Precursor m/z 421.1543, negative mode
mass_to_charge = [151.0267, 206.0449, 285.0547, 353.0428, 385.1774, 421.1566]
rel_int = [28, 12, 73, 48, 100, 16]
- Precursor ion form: [M+Cl]-
- What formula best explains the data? C21H26N2O5
- Annotate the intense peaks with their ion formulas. 385.1774 C21H25N2O5-
- Molecule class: Benzoxazines / Benzoxazinones
- Functional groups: lactam, phenol, alcohol, methoxy, secondary amine, benzene ring
- Translate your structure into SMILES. COc1ccc(CC(C)(C)NCC(O)c2cc(O)cc3c2OCC(=O)N3)cc1
- Name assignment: Olodaterol
- MS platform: Orbitrap ID-X
- CE: merged NCE 15/20/60
